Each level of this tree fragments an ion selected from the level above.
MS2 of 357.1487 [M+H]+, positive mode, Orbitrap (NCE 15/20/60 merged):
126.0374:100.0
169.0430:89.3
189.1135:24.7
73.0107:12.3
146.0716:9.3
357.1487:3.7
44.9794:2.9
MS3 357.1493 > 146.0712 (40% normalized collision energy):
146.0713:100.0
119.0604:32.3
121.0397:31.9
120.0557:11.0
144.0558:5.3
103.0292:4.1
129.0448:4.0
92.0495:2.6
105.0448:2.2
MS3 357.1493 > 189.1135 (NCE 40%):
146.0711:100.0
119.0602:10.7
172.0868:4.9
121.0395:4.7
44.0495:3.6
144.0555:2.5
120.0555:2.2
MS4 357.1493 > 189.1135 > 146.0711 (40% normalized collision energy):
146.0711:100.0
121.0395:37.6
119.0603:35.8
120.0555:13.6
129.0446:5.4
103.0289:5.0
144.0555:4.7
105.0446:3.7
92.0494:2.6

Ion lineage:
C17H21N6OS+ -(C9H13N3OS)-> C8H8N3+
C17H21N6OS+ -(C7H8N2OS)-> C10H13N4+ -(C2H5N)-> C8H8N3+
- What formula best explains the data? C17H20N6OS
- Assigned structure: Cc1csc(C(C)NC(=O)N2CCN(c3ccc(C#N)cn3)CC2)n1
